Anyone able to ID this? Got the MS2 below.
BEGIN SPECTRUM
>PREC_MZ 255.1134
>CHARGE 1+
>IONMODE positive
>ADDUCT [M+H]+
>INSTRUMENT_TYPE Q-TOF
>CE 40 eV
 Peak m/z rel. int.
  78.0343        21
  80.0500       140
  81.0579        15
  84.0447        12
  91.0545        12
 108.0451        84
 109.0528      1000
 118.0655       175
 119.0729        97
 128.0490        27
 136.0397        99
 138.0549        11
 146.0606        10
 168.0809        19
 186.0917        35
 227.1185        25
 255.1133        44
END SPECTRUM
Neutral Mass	254.1055
Precursor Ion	C15H15N2O2+
Formula	C15H14N2O2
Groups	amide; benzene ring; pyridine
Smiles	Cn1ccc(C(=O)N2CCc3ccccc32)cc1=O
